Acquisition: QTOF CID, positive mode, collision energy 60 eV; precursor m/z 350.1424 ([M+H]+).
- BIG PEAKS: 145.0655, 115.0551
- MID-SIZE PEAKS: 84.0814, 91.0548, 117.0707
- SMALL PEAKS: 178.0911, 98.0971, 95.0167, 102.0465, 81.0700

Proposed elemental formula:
C18H23NO4S
Assigned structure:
Cc1ccc2c(CC(=O)N3CCCCC3CS(C)(=O)=O)coc2c1
